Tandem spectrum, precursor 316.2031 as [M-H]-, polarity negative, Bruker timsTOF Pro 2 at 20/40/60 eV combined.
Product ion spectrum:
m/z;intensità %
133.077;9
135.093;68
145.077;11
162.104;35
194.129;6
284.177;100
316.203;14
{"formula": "C18H27N3O2", "smiles": "COC1CC(c2nc(C)c(C)[nH]2)N(C(=O)C(C)=C2CCCC2)C1"}
